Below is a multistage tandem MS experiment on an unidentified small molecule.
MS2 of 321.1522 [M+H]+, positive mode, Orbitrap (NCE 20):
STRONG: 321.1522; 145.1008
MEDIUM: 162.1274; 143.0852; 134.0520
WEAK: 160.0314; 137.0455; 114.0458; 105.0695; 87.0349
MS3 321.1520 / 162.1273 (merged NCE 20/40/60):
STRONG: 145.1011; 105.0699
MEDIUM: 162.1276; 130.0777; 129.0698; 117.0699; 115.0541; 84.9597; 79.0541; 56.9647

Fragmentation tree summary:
C16H19F2N4O+, minus C5H3F2N3O gives C11H16N+
Formula: C16H18F2N4O
Smiles: Cc1ccccc1CC1CN(C(=O)Nc2cnn(C(F)F)c2)C1
